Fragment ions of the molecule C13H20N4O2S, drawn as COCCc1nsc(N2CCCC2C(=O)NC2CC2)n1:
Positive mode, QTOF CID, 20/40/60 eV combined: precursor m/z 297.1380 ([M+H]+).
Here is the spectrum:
68.0498 (4, C4H6N+), 78.0340 (4, C5H4N+), 85.0110 (2), 94.0534 (4, C5H6N2+), 95.0610 (23, C5H7N2+), 100.0223 (5), 113.0173 (3, C4H5N2S+), 127.0334 (9, C5H7N2S+), 180.0597 (24, C8H10N3S+), 212.0858 (100, C9H14N3OS+), 214.0824 (6), 240.0805 (8, C10H14N3O2S+), 297.1382 (28, C13H21N4O2S+)
Collision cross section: 165.4
